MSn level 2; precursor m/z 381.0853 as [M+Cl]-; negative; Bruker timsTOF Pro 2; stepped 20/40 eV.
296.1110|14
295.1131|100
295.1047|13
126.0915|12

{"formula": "C15H20F2N2O3S", "groups": "amide, sulfone, aniline nitrogen, benzene ring", "smiles": "O=C(CCNc1ccccc1S(=O)(=O)C(F)F)NC1CCCC1"}
